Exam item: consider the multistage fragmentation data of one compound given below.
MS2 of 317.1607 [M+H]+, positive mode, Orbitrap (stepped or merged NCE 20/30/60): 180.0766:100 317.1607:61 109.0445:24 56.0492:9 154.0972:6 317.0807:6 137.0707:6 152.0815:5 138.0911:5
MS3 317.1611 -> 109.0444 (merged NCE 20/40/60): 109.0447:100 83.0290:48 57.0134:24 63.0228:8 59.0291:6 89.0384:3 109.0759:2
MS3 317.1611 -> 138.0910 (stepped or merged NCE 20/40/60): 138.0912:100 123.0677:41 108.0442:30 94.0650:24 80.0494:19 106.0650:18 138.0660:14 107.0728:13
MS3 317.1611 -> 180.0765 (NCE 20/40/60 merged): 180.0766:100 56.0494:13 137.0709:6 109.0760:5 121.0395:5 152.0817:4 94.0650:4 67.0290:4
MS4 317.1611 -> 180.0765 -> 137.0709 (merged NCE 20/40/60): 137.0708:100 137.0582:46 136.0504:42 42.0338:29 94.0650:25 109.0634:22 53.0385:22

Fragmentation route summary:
C16H21N4O3+ -(C8H9N3O2)-> C8H12NO+
C16H21N4O3+ -(C8H11NO)-> C8H10N3O2+ -(CHNO)-> C7H9N2O+
1. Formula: C16H20N4O3
2. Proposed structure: COc1ccc(NC(=O)Nc2c(C)nc(OC)nc2C)c(C)c1
